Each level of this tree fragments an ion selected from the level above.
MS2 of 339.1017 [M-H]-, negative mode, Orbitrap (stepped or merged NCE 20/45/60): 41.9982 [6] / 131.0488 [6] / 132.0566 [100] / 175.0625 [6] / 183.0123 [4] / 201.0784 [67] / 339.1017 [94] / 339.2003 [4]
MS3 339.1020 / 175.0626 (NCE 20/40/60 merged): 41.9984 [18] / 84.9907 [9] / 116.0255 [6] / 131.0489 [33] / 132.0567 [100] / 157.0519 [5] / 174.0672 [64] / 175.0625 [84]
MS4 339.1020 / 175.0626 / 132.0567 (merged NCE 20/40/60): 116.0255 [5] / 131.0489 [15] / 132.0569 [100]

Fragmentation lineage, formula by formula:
C18H16ClN4O-, minus C10H9Cl gives C8H7N4O-, minus CHNO gives C7H6N3-
Formula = C18H17ClN4O
Smiles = Cc1nc2nccc(C(=O)NC3CC(c4ccc(Cl)cc4)C3)c2[nH]1
